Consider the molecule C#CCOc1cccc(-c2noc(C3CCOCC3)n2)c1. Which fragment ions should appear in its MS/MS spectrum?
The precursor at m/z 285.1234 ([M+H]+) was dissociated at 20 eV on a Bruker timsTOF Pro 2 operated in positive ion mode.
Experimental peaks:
dominant, over 30% at m/z 85.065 [C5H9O+].
intermediate, 5 to 30% at m/z 67.055 [C5H7+], 113.060, 173.071 [C10H9N2O+], 285.124 [C16H17N2O3+].
